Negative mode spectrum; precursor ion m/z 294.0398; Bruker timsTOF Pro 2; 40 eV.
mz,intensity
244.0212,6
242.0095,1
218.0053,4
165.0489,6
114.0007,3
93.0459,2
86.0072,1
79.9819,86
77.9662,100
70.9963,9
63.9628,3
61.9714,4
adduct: [M-H]-
formula: C9H14FN3O3S2
rdbe: 4
smiles: C1(F)CC(CO)N(c2nc(C)c(S(N)(=O)=O)s2)C1
